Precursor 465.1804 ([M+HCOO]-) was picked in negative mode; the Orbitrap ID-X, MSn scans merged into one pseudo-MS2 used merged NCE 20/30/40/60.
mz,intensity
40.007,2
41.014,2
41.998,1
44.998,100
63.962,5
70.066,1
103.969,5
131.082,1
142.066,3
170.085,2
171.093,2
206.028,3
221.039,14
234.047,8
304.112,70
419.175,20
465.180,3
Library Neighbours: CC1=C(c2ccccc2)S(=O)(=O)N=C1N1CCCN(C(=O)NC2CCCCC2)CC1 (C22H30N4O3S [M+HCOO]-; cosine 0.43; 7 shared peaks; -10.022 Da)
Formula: C20H28N4O4S
Fragments: 419.175 C20H27N4O4S-, 304.112 C15H18N3O2S-, 234.047 C11H10N2O2S-, 221.039 C10H9N2O2S-, 103.969 CN2O2S-
Smiles: COCCCNC(=O)NC1CCN(C2=NS(=O)(=O)C(c3ccccc3)=C2C)CC1
Name: 1-(3-METHOXYPROPYL)-3-[1-(4-METHYL-1,1-DIOXIDO-5-PHENYL-3-ISOTHIAZOLYL)-4-PIPERIDINYL]UREA
